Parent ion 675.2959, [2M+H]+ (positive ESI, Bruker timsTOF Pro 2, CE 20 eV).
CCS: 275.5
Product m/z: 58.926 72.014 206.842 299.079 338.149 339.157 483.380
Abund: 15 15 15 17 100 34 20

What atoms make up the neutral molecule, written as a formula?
C18H24ClNO3
Assigned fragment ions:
338.149 C18H25ClNO3+
